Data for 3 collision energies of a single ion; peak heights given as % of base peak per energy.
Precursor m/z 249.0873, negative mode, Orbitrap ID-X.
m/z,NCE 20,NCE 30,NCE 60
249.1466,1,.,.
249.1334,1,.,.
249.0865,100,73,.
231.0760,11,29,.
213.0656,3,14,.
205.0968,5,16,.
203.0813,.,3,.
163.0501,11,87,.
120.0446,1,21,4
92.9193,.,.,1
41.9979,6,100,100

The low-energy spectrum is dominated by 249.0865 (C12H13N2O4-), the high-energy spectrum by 41.9979 (CNO-).
1. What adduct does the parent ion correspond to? [M-H]-
2. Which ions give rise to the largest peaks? 231.0760 C12H11N2O3-, 213.0656 C12H9N2O2-, 205.0968 C11H13N2O2-, 163.0501 C8H7N2O2-, 120.0446 C7H6NO-, 41.9979 CNO-
3. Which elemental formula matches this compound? C12H14N2O4
4. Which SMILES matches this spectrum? NC(=O)c1cccc(C(=O)NCCCC(=O)O)c1
